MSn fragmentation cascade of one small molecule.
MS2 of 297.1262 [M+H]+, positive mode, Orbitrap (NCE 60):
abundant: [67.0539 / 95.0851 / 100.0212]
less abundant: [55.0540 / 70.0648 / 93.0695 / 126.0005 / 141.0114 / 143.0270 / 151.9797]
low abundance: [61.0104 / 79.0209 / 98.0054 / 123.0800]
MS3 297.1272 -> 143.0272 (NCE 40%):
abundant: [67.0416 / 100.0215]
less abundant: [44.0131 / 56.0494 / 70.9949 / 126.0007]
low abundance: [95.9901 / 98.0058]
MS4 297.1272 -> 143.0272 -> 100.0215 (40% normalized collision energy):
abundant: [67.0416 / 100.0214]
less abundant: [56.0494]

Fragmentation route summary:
C14H21N2O3S+ -(C9H14O2)-> C5H7N2OS+ -(CHNO)-> C4H6NS+
formula	C14H20N2O3S
smiles	s1cc(NC(=O)C2(OC)CCCCCC2)cc1C(N)=O
